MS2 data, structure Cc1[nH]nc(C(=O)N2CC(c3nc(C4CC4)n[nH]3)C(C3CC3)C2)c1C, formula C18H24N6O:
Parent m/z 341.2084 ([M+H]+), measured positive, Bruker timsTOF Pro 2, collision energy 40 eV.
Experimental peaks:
<mz>110.072 110.097 123.056 136.088 148.088 176.119 188.119 190.135 202.135 219.161</mz>
<h>5 4 100 3 3 3 3 37 4 41</h>
<annotation>"C5H8N3+" "C7H12N+" "C6H7N2O+" "C7H10N3+" "C8H10N3+" "C10H14N3+" "C11H14N3+" "C11H16N3+" "C12H16N3+" "C12H19N4+"</annotation>
Collision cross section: 184.1
